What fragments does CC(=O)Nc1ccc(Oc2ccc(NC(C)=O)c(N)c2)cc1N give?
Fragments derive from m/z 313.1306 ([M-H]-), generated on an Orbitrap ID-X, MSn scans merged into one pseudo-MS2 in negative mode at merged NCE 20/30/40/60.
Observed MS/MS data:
Major (>30%): 122.048 [C6H6N2O-], 229.108 [C12H13N4O-], 271.118 [C14H15N4O2-] | Moderate (5-30%): 121.040 [C6H5N2O-], 123.056 [C6H7N2O-], 253.108 [C14H13N4O-], 313.128 [C16H17N4O3-] | Minor (<5%): 146.048 [C8H6N2O-]
